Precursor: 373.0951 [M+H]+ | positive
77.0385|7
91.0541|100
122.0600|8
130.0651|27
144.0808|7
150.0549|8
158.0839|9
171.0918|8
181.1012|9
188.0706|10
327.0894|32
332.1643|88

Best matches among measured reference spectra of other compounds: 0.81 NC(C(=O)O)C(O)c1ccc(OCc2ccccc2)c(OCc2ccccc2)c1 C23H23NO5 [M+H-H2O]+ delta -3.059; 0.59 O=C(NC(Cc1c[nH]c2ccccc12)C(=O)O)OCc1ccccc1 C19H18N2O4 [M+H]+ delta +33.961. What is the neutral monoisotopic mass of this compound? 372.0877. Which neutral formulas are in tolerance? C19H17ClN2O4 (+0.4 ppm), C12H22ClF4O4P (-0.6 ppm), C14H14F2N4O6 (-0.9 ppm), C13H21FO9S (-3.2 ppm), C11H20F4O7S (+3.3 ppm); 73 CHNOPSFCl formulas within 5 ppm. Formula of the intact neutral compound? C19H17ClN2O4. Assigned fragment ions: 327.0894 C18H16ClN2O2+; 130.0651 C9H8N+; 91.0541 C7H7+. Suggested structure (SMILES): O=C(COc1ccc(Cl)cc1)NC(Cc1c[nH]c2ccccc12)C(=O)O. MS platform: Orbitrap ID-X, MSn scans merged into one pseudo-MS2. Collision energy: merged NCE 15/20/40/60.
